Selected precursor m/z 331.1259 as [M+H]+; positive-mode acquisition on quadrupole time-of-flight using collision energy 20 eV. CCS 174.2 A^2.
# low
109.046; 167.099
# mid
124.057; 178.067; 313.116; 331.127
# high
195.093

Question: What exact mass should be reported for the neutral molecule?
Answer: 330.1180
Question: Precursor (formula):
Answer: C18H17F2N2O2+
Question: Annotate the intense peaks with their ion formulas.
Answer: 313.116 C18H15F2N2O+, 195.093 C10H12FN2O+
Question: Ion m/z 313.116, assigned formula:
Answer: C18H15F2N2O+
Question: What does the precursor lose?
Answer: H2O (water) to 313.116
Question: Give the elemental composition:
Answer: C18H16F2N2O2
Question: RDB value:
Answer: 11
Question: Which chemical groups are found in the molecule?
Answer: amide, lactam, benzene ring, aryl fluoride
Question: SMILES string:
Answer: O=C(Cc1ccccc1F)NC1CCN(c2ccccc2F)C1=O
